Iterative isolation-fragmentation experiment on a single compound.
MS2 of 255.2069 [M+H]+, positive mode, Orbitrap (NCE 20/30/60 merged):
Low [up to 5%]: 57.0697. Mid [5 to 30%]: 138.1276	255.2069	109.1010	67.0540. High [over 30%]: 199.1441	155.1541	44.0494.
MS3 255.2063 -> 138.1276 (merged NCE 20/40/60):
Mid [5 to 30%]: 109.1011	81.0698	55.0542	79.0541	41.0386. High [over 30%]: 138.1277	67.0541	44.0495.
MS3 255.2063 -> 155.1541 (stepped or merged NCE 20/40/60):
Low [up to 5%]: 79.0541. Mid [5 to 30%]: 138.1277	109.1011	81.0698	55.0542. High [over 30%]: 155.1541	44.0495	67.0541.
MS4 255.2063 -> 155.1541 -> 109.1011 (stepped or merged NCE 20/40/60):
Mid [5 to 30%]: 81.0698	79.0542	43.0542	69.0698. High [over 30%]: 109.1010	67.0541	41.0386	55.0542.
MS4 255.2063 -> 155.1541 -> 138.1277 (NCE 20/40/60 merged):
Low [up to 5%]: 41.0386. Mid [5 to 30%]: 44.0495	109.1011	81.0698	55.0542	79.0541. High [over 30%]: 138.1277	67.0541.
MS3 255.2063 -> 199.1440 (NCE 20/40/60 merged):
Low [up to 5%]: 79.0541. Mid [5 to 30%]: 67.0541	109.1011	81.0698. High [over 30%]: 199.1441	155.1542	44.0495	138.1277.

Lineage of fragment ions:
C14H27N2O2+ -(C5H11NO2)-> C9H16N+
C14H27N2O2+ -(C5H8O2)-> C9H19N2+ -(CH6N2)-> C8H13+
C14H27N2O2+ -(C5H8O2)-> C9H19N2+ -(H3N)-> C9H16N+
C14H27N2O2+ -(C4H8)-> C10H19N2O2+
Formula: C14H26N2O2
Smiles: CC(C)(C)OC(=O)NC1CCCC12CCNCC2
